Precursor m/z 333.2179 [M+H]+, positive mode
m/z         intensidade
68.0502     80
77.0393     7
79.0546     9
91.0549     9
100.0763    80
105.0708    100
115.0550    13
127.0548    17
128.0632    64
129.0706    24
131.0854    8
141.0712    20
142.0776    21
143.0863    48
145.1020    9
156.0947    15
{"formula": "C19H28N2O3", "rdbe": "7", "smiles": "COC1CNC(C(=O)NCC2(c3ccccc3C)CCOCC2)C1", "name": "(2R,4S)-4-methoxy-N-{[4-(2-methylphenyl)oxan-4-yl]methyl}pyrrolidine-2-carboxamide", "instrument": "Bruker timsTOF Pro 2", "collision_energy": "60 eV", "ccs": "182.3"}
